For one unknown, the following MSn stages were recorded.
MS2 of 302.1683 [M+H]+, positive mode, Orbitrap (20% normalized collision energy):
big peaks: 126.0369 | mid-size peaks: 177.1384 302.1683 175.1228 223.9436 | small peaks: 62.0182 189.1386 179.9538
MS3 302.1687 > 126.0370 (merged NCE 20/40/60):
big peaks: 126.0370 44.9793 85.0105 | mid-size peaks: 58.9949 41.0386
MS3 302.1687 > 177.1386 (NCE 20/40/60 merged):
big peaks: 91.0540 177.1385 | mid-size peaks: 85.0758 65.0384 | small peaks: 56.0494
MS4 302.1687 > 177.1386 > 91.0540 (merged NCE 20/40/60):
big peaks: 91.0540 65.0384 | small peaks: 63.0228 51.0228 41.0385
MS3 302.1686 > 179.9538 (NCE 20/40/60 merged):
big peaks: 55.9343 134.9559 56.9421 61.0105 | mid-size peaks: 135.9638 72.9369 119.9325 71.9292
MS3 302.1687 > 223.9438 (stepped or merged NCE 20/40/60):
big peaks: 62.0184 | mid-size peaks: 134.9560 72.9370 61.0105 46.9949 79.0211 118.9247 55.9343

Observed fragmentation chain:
C17H24N3S+ -(C11H16N2)-> C6H8NS+
C17H24N3S+ -(C6H7NS)-> C11H17N2+ -(C4H10N2)-> C7H7+
Q: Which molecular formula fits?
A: C17H23N3S
Q: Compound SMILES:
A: Cc1nc(C)c(CN2CCN(Cc3ccccc3)CC2)s1
Q: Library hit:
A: 1-benzyl-4-[(2,4-dimethyl-1,3-thiazol-5-yl)methyl]piperazine
